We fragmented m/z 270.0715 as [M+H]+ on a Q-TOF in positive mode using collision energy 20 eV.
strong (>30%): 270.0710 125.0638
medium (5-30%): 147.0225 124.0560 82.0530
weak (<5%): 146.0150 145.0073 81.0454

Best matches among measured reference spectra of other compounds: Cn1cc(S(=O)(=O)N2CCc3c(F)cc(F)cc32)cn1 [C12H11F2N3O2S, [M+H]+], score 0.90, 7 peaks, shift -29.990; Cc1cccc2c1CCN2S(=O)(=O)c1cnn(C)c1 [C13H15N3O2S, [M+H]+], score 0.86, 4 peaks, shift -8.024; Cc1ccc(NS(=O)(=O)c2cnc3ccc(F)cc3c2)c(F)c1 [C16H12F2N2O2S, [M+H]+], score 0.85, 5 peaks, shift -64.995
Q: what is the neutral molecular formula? C11H12FN3O2S
Neutral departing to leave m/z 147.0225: C7H6FN
Which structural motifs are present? aniline nitrogen, sulfonamide, benzene ring, pyrazole, aryl fluoride
Canonical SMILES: Cc1cc(F)ccc1NS(=O)(=O)c1cnn(C)c1
